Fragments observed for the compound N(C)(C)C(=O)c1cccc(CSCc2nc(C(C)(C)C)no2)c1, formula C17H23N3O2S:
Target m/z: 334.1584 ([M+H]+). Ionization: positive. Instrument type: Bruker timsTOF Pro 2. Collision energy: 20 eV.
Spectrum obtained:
Intense: m/z 289.101 [C15H17N2O2S+] 334.159 [C17H24N3O2S+]
Moderate: m/z 162.092 [C10H12NO+] 291.099 119.050 [C8H7O+]
Faint: m/z 236.074 208.079 [C11H14NOS+]
Collision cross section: 173.6
